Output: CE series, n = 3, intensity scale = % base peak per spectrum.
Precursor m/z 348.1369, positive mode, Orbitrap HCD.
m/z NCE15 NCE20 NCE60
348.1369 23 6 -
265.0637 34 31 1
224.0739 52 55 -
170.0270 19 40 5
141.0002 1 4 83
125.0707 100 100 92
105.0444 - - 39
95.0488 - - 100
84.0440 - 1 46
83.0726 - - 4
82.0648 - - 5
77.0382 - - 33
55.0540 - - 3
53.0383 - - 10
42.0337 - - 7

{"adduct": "[M+H]+", "fragments": "224.0739 C11H14NO2S+; 170.0270 C7H8NO2S+; 141.0002 C6H5O2S+; 125.0707 C6H9N2O+; 105.0444 C6H5N2+; 77.0382 C6H5+; 53.0383 C4H5+", "formula": "C17H21N3O3S", "smiles": "Cc1cc(OC2CCN(S(=O)(=O)c3ccccc3)CC2)nc(C)n1"}
